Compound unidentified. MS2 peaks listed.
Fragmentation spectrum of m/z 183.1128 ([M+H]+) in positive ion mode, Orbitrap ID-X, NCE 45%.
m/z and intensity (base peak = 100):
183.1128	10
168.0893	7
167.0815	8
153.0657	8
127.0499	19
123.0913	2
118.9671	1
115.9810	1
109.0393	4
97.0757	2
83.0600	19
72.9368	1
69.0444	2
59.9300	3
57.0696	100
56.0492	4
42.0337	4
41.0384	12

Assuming [M+H]+, what neutral mass results? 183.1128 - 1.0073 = 182.1055 Da.
Even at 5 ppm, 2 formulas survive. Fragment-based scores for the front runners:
C9H14N2O2 0.0 ppm, 97%
C4H15ClN6 +4.7 ppm, 51%
m/z 123.0913 -> C7H11N2+ (from C9H14N2O2); no match within C4H15ClN6.
Best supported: C9H14N2O2, mass error 0.0 ppm, RDBE 4.
Fragments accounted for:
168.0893 C8H12N2O2+, loss of a methyl radical (CH3)
167.0815 C8H11N2O2+, loss of CH4
153.0657 C7H9N2O2+, loss of C2H6
127.0499 C5H7N2O2+, loss of butene (C4H8)
109.0393 C5H5N2O+, loss of C4H10O
83.0600 C4H7N2+, loss of C5H8O2
57.0696 C4H9+, loss of C5H6N2O2; butyl cation
41.0384 C3H5+, loss of C6H10N2O2
The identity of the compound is C(=O)(O)c1cc(C(C)(C)C)nn1C, formula C9H14N2O2.
